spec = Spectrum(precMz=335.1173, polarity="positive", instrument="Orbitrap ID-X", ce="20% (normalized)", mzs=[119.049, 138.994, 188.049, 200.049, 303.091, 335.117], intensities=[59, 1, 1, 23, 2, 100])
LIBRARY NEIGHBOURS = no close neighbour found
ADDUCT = [M+H]+
FORMULA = C15H18N4O3S
PRECURSOR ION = C15H19N4O3S+
FRAGMENTS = 200.049 C7H10N3O2S+; 119.049 C8H7O+
GROUPS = ester, amide, methoxy, thioether, benzene ring
SMILES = COC(=O)CSc1nnc(CNC(=O)c2cccc(C)c2)n1C
